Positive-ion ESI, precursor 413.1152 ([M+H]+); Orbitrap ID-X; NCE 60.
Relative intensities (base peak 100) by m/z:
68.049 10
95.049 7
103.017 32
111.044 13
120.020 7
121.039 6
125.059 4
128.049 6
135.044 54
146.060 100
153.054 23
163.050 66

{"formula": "C21H20N2O5S", "smiles": "COC(=O)c1ccc(S(=O)(=O)N2CCC(Oc3ccc4ccccc4n3)C2)cc1"}
